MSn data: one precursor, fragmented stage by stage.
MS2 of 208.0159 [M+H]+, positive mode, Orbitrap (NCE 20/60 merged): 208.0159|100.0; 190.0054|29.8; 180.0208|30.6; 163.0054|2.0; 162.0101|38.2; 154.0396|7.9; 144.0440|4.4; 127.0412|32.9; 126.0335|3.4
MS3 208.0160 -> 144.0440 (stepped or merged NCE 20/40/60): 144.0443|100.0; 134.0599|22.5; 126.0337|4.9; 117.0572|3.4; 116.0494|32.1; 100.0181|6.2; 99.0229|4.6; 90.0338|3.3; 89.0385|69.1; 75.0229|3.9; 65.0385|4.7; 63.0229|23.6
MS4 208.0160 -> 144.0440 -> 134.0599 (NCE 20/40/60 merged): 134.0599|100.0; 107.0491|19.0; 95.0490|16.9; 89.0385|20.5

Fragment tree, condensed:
C10H7ClNO2+ -(CHClO)-> C9H6NO+
Chemical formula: C10H6ClNO2. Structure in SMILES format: Clc1cc(C(=O)O)c2ncccc2c1.
